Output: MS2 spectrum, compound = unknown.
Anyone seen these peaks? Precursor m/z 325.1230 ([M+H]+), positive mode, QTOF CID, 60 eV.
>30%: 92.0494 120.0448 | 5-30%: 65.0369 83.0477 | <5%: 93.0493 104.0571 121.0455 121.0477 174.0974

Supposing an [M+H]+ ion, M works out to 325.1230 - 1.0073 = 324.1157 Da.
Tolerance 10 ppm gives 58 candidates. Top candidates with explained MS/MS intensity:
C10H15F3N6O3 -0.2 ppm, 100%
C11H19F2N4O3P -1.7 ppm, 100%
C13H14F2N6O2 +3.4 ppm, 100%
C15H20N2O4S +4.2 ppm, 98%
No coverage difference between C15H20N2O4S and C10H15F3N6O3 was observed; formula = C15H20N2O4S (+4.2 ppm, RDBE 7).
Fragment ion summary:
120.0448 C7H6NO+, loss of C8H15NO3S
92.0494 C6H6N+, loss of C9H15NO4S
83.0477 C5H7O+, loss of C10H14N2O3S
65.0369 C5H5+, loss of C10H16N2O4S
The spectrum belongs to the C15H20N2O4S compound CS(=O)(=O)CCNC(=O)c1ccc(NC(=O)C2CC2C)cc1.
